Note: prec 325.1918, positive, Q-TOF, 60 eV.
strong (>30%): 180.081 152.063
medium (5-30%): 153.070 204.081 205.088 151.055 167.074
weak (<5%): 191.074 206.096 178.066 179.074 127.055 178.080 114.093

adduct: [M+H]+
candidate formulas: C20H24N2O2 (+2.3 ppm), C12H29ClN6S (-5.5 ppm), C17H25F5 (-9.6 ppm); 27 CHNOPSFCl formulas within 10 ppm
formula: C20H24N2O2
precursor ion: C20H25N2O2+
fragments: 206.096 C15H12N+, 205.088 C15H11N+, 204.081 C15H10N+, 191.074 C14H9N+, 180.081 C13H10N+, 178.066 C13H8N+, 167.074 C12H9N+, 151.055 C12H7+
smiles: CN(CC(O)Cn1c2ccccc2c2ccccc21)C1CC(O)C1
